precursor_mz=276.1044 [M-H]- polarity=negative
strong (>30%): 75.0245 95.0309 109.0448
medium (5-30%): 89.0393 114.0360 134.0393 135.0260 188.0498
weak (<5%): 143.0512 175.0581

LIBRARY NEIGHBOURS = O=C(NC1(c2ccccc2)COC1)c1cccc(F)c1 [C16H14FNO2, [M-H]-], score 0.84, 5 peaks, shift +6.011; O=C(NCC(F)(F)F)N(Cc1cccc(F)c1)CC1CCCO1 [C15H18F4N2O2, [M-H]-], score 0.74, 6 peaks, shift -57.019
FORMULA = C15H16FNO3
SMILES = O=C(O)C1CC1C(=O)N(Cc1cccc(F)c1)C1CC1
INSTRUMENT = Bruker timsTOF Pro 2
COLLISION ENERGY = 60 eV
CCS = 163.9
